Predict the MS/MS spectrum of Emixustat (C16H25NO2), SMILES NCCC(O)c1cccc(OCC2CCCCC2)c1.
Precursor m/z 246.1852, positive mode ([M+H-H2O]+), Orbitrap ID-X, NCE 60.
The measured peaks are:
idx, mz, rel_int, Annotation
1, 55.054, 100, C4H7+
2, 77.038, 7, C6H5+
3, 91.054, 45, C7H7+
4, 93.070, 57, C7H9+
5, 95.049, 44, C6H7O+
6, 97.101, 5, C7H13+
7, 103.054, 52, C8H7+
8, 121.065, 85, C8H9O+
9, 160.087, 9, 
